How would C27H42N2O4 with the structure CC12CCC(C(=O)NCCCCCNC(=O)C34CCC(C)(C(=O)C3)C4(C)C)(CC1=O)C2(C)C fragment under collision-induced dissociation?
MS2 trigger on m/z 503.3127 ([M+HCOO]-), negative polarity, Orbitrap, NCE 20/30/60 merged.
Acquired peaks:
(41.998,119) <CNO->, (44.998,600), (111.081,32) <C7H11O->, (149.096,25) <C10H13O->, (151.112,530) <C10H15O->, (194.117,414) <C11H16NO2->, (262.179,97) <C16H24NO2->, (305.185,45) <C17H25N2O3->, (457.305,999) <C27H41N2O4->, (503.310,90)
